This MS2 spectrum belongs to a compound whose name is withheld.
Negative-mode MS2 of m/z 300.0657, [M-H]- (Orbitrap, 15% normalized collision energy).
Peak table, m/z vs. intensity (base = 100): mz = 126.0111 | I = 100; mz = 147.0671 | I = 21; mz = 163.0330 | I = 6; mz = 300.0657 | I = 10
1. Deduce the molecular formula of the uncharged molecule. C14H12ClN5O
2. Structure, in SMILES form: Cn1nnc2cc(NC(=O)Nc3ccc(Cl)cc3)ccc21
3. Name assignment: N-(4-chlorophenyl)-N'-(1-methyl-1H-1,2,3-benzotriazol-5-yl)urea
